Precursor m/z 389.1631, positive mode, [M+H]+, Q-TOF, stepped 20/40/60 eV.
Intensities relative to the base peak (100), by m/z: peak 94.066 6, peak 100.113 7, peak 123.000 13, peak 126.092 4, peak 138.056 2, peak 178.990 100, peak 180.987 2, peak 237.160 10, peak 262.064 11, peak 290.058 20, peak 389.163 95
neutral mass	388.1554
precursor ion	C21H26ClN2O3+
fragments	290.058 C15H13ClNO3+; 262.064 C14H13ClNO2+; 237.160 C13H21N2O2+; 178.990 C9H4ClO2+; 126.092 C7H12NO+; 123.000 C7H4Cl+; 100.113 C6H14N+; 94.066 C6H8N+
formula	C21H25ClN2O3
rdbe	10
groups	amide; benzene ring; piperidine; furan; aryl chloride
smiles	O=C(c1cc2cc(Cl)ccc2o1)N1CCC(C(=O)N2CCCCCC2)CC1
name	1-[1-(5-chloro-1-benzofuran-2-carbonyl)piperidine-4-carbonyl]azepane
